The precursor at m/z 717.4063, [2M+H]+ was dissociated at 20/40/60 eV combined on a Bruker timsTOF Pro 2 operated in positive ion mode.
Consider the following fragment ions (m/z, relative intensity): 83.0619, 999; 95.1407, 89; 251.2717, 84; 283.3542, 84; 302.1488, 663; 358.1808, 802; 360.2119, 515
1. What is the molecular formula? C19H26N4O3
2. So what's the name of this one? N-{[(2S,3S)-4-methyl-3-(1-methyl-1H-imidazol-5-yl)morpholin-2-yl]methyl}-2-(4-methylphenoxy)acetamide
3. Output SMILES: C1(CNC(=O)COc2ccc(C)cc2)OCCN(C)C1c1cncn1C
